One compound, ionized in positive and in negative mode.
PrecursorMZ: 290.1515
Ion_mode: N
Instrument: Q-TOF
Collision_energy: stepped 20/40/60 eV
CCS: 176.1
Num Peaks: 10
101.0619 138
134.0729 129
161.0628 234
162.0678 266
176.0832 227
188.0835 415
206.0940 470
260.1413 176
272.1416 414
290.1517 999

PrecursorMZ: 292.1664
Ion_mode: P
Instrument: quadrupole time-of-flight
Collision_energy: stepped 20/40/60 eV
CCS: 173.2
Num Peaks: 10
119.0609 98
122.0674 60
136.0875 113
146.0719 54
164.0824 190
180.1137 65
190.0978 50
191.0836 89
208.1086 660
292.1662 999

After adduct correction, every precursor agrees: 291.1588 from 290.1515 as [M-H]-, 291.1591 from 292.1664 as [M+H]+.
Identify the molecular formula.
C15H21N3O3
Fragment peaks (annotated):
from the [M+H]+ precursor, 208.1086 C10H14N3O2+, 180.1137 C9H14N3O+, 164.0824 C8H10N3O+, 136.0875 C7H10N3+, 119.0609 C7H7N2+
Structure, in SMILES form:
n1c(-c2ccoc2C)cc(NC(=O)CC(C)C)n1CCO
Identity:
N-[1-(2-hydroxyethyl)-3-(2-methylfuran-3-yl)-1H-pyrazol-5-yl]-3-methylbutanamide
